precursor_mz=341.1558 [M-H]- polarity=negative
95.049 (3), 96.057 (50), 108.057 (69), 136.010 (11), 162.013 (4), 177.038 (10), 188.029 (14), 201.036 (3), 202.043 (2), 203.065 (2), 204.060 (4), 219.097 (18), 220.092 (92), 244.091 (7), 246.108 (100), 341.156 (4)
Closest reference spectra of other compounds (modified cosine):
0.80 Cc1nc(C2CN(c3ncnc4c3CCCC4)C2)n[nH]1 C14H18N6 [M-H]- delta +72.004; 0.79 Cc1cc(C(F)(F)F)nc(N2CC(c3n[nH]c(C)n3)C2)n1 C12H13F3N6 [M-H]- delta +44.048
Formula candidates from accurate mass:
C17H22N6S (+1.2 ppm), C13H27FN2O5S (+1.8 ppm), C10H23FN6O6 (-9.5 ppm); 53 CHNOPSFCl formulas within 10 ppm
Empirical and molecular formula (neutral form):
C17H22N6S
Best-matching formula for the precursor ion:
C17H21N6S-
Which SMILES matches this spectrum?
Cc1nc(N2CC(c3n[nH]c(C)n3)C2)c2c(CC(C)C)csc2n1
Any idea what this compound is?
5-methyl-3-{1-[2-methyl-5-(2-methylpropyl)thieno[2,3-d]pyrimidin-4-yl]azetidin-3-yl}-1H-1,2,4-triazole
MS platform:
Bruker timsTOF Pro 2
CE:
40 eV
Collision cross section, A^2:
189.2
